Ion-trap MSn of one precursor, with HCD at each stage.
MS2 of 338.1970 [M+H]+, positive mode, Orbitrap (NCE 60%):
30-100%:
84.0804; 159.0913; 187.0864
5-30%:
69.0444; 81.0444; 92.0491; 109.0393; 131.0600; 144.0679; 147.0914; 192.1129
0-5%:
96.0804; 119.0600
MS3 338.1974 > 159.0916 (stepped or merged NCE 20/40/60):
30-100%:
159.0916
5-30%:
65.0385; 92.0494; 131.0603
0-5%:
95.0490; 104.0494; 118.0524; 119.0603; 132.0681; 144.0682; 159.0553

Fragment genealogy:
C19H24N5O+ -(C9H13N3O)-> C10H11N2+
formula: C19H23N5O
smiles: CCc1nc2ccccc2n1CC(=O)N1CCCCC1c1ncc[nH]1
